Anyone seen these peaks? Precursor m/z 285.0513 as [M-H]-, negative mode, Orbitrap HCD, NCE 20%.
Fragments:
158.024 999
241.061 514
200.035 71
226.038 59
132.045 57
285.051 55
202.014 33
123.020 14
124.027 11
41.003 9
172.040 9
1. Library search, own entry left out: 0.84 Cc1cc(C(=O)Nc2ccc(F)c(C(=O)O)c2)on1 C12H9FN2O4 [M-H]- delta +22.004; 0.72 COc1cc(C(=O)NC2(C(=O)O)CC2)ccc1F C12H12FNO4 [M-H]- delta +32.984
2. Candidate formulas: C12H12F2N2O2S (-0.6 ppm), C14H10N2O5 (-1.4 ppm), C8H11N6O4P (+2.2 ppm), C7H13ClF2N6S (+2.4 ppm), C9H13F3N2O3S (-4.6 ppm); 21 CHNOPSFCl formulas within 5 ppm
3. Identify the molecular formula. C14H10N2O5
4. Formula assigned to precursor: C14H9N2O5-
5. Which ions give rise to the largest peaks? 241.061 C13H9N2O3-; 226.038 C12H6N2O3-; 158.024 C9H4NO2-
6. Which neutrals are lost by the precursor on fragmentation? CO2 (carbon dioxide) to 241.061
7. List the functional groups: carboxylic acid, amide, benzene ring, furan
8. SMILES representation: Cc1cc(C(=O)Nc2ccc3oc(C(=O)O)cc3c2)on1
